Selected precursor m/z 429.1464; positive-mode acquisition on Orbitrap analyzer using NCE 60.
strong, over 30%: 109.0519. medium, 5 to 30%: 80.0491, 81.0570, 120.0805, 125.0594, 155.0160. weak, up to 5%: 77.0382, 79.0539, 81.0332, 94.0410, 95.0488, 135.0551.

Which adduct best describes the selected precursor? [M+H]+
Which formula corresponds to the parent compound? C22H24N2O5S
Proposed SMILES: COc1ccc(OC)c(S(=O)(=O)NCC(c2ccco2)N2CCc3ccccc32)c1
